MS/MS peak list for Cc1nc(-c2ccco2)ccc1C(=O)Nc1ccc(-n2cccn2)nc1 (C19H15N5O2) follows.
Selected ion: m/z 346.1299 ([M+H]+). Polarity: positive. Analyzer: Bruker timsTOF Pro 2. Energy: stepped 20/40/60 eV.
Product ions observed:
346.1302	100 "C19H16N5O2+"
186.0556	44 "C11H8NO2+"
158.0608	33 "C10H8NO+"
130.0657	28 "C9H8N+"
103.0545	20
131.0583	12
161.0822	5 "C8H9N4+"
117.0575	5 "C8H7N+"
77.0388	5 "C6H5+"
140.0502	5 "C10H6N+"
160.0749	4 "C10H10NO+"
104.0537	4
132.0774	3
